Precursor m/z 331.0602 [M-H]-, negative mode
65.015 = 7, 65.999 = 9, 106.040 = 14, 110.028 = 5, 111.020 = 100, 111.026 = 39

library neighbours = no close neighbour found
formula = C15H13ClN4O3
smiles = Cc1cc(C(=O)NC(C)c2nc(-c3ccc(Cl)cc3)no2)on1
instrument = Bruker timsTOF Pro 2
collision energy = 60 eV
ccs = 185.9
